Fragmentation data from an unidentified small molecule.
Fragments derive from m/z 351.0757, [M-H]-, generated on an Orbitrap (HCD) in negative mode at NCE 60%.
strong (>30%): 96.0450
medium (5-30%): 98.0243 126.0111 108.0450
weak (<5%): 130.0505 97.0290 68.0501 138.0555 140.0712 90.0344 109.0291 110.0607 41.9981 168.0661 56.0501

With [M-H]- as the ion type, we get M = 351.0757 + 1.0073 = 352.0830.
Mass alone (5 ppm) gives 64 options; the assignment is C16H17ClN2O5, error +1.1 ppm, RDBE 9.
The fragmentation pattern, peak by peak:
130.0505 C5H8NO3-, loss of C11H8ClNO2
126.0111 C6H5ClN-, loss of C10H11NO5
108.0450 C6H6NO-, loss of C10H10ClNO4
98.0243 C4H4NO2-, loss of C12H12ClNO3
97.0290 C5H5O2-, loss of C11H11ClN2O3
96.0450 C5H6NO-, loss of C11H10ClNO4
Matched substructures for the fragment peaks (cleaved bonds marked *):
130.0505 *NC1(C(=O)O)CCOC1
126.0111 *N(*)c1ccccc1Cl
97.0290 *C(=O)C1(*)CCOC1
Spectrum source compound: O=C(NC1(C(=O)O)CCOC1)C1CC(=O)N(c2ccccc2Cl)C1, C16H17ClN2O5.
